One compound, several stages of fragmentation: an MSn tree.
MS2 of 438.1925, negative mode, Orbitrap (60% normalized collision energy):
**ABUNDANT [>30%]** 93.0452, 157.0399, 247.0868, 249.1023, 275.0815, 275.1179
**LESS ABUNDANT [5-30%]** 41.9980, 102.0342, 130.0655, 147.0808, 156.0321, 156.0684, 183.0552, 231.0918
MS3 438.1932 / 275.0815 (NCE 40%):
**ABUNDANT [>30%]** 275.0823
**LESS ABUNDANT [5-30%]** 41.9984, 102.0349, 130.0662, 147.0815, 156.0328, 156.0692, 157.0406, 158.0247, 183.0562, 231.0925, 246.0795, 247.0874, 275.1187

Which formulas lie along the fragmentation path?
C26H24N5O2-, minus C9H13N3 gives C17H11N2O2-
What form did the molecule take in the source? [M-H]-. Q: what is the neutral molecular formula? C26H25N5O2. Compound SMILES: Cc1cccc(C(=O)Nc2c(C(=O)N3CCN(c4ccccn4)CC3)[nH]c3ccccc23)c1.
